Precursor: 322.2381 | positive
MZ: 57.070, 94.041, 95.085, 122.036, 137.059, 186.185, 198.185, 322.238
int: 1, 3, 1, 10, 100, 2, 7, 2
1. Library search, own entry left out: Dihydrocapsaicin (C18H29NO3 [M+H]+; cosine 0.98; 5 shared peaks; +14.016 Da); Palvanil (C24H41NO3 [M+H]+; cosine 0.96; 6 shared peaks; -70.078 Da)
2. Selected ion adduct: [M+H]+
3. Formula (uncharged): C19H31NO3
4. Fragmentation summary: 198.185 C12H24NO+, 137.059 C8H9O2+, 122.036 C7H6O2+, 94.041 C6H6O+
5. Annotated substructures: amide, phenol, methoxy, benzene ring, long alkyl chain
6. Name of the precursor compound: homodihydrocapsaicin
7. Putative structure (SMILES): C(CCCCC(C)C)CCC(=O)NCc1ccc(O)c(OC)c1
8. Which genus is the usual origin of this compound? Capsicum
9. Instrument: Orbitrap ID-X
10. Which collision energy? merged NCE 15/20/60
